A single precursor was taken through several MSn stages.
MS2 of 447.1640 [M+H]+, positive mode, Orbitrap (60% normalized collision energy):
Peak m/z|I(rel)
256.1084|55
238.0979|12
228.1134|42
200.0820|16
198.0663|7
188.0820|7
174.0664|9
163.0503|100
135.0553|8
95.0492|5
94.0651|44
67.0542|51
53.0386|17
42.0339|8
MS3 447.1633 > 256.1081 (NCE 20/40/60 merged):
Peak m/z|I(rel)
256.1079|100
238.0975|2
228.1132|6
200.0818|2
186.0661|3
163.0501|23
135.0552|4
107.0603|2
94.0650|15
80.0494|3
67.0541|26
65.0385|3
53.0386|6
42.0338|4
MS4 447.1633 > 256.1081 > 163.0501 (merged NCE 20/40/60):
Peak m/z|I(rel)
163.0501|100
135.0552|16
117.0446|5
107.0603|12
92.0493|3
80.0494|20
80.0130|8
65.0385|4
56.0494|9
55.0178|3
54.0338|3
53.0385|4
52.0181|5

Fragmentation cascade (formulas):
C22H22F3N4O3+ -(C8H8F3NO)-> C14H14N3O2+
FORMULA	C22H21F3N4O3
SMILES	COc1ccc(C(F)(F)F)cc1NC(=O)C1CCCN(c2ccc(-c3ccco3)nn2)C1
